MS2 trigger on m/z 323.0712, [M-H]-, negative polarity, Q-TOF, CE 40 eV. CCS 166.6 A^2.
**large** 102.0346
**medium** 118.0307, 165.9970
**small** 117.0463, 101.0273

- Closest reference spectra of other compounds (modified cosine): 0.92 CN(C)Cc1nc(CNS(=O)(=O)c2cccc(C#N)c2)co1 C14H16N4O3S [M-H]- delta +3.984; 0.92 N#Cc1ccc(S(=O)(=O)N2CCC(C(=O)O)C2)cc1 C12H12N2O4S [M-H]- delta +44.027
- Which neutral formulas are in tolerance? C14H16N2O5S (+1.5 ppm), C15H17O6P (+6.8 ppm), C7H16F3N4O5P (-7.9 ppm); 86 CHNOPSFCl formulas within 10 ppm
- Formula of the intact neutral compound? C14H16N2O5S
- Product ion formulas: 165.9970 C7H4NO2S-; 102.0346 C7H4N-
- Compound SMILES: COCC1(C(=O)O)CCCN1S(=O)(=O)c1ccccc1C#N
- What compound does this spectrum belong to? 1-(2-cyanobenzenesulfonyl)-2-(methoxymethyl)pyrrolidine-2-carboxylic acid
